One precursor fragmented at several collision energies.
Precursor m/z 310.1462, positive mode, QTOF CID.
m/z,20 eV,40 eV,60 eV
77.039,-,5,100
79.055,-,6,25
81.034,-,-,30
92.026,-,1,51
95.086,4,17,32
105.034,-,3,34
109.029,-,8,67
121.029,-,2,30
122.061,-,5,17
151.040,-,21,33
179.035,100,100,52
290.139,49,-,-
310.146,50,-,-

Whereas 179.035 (C9H7O4+) is the most intense fragment under gentle conditions, 77.039 (C6H5+) prevails under harsh ones.
Precursor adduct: [M+H]+
Which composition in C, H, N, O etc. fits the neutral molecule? C16H20FNO4
Identify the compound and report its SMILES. FC1CCCC(CNC(=O)c2cccc(OCC(=O)O)c2)C1
What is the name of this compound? 2-(3-{[(3-fluorocyclohexyl)methyl]carbamoyl}phenoxy)acetic acid
